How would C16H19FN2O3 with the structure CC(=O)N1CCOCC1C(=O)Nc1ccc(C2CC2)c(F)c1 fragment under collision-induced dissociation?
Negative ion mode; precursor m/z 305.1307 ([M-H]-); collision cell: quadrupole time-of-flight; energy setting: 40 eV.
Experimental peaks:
strong (>30%): 148.0574 [C9H7FN-] 150.0728 [C9H9FN-] 263.1208 [C14H16FN2O2-]
medium (5-30%): 134.0413 [C8H5FN-] 146.0411 [C9H5FN-] 176.0519 [C10H7FNO-] 233.1095 [C13H14FN2O-]
weak (<5%): 154.0512 [C7H8NO3-] 160.0574 [C10H7FN-] 215.0992 [C13H12FN2-]
